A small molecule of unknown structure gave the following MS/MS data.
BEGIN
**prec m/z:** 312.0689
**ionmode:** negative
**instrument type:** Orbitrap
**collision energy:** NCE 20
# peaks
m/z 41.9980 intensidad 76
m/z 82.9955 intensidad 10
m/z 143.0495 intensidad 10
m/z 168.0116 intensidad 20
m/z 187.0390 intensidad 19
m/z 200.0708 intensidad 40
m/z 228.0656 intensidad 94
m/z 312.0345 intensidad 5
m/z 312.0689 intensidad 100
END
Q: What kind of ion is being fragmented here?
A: [M-H]-
Q: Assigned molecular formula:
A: C17H15NO3S
Q: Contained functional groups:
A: amide; alcohol; benzene ring; furan; thiophene
Q: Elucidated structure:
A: O=C(NCC(O)c1ccc(-c2ccco2)cc1)c1cccs1
Q: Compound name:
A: N-{2-[4-(furan-2-yl)phenyl]-2-hydroxyethyl}thiophene-2-carboxamide
